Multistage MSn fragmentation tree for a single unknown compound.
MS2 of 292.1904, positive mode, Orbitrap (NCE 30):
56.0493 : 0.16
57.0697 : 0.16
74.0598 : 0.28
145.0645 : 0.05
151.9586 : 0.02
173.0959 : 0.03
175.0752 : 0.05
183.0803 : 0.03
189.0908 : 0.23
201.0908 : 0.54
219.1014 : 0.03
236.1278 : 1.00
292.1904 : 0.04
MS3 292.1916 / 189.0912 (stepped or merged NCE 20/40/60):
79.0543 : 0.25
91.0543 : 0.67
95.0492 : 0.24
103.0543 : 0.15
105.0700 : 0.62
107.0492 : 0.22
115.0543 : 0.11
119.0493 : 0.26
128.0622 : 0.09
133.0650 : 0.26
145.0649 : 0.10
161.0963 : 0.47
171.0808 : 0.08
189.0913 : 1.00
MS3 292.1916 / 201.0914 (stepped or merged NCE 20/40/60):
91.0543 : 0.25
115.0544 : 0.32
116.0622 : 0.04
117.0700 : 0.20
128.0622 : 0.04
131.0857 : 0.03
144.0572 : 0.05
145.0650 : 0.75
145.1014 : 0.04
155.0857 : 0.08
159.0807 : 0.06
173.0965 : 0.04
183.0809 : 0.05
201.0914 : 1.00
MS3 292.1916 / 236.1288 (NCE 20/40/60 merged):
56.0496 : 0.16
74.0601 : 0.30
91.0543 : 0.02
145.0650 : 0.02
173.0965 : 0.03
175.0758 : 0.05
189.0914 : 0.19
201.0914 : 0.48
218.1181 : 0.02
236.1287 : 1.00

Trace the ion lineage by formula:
C17H26NO3+, minus C5H13NO gives C12H13O2+
C17H26NO3+, minus C4H13NO gives C13H13O2+
C17H26NO3+, minus C4H8 gives C13H18NO3+
{"adduct": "[M+H]+", "formula": "C17H25NO3", "smiles": "CC(C)(C)NCC(O)COc1cccc2c1CCCC2=O", "name": "Levobunolol"}
